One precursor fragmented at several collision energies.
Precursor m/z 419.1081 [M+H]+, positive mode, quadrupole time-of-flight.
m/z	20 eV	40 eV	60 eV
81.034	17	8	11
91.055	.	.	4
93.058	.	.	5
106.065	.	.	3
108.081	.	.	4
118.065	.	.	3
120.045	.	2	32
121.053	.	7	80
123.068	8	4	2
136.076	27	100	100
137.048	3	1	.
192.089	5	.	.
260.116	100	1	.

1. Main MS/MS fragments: 136.076 C8H10NO+, 121.053 C7H7NO+, 120.045 C7H6NO+, 81.034 C5H5O+
2. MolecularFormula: C20H19FN2O5S
3. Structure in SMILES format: c1cccc(N(CC(=O)NCc2ccco2)S(=O)(=O)c2ccc(F)cc2)c1OC
